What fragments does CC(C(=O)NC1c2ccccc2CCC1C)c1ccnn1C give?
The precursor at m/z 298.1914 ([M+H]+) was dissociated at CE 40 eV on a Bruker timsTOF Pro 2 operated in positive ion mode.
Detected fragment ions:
Product m/z	INTENSITY	Annotation
83.061	0.03	C4H7N2+
91.055	0.05	C7H7+
105.070	0.04	C8H9+
109.077	1.00	C6H9N2+
111.091	0.03	C6H11N2+
117.070	0.16	C9H9+
130.078	0.05	C10H10+
137.072	0.07	C7H9N2O+
143.086	0.03	C11H11+
145.102	0.45	C11H13+
154.098	0.18	C7H12N3O+
298.192	0.02	C18H24N3O+
Ion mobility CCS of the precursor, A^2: 179.0
